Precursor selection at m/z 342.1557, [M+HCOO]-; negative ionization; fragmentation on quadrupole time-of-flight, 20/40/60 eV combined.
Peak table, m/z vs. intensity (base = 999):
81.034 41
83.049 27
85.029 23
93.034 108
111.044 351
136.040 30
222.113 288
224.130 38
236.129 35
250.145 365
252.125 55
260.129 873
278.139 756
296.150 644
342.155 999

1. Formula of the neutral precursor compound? C15H23NO5
2. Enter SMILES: OC1C=C(C(=O)NC2CCCC3OCCC23)CC(O)C1O
3. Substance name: (3R,4S,5R)-3,4,5-trihydroxy-N-(octahydro-1-benzofuran-4-yl)cyclohex-1-ene-1-carboxamide
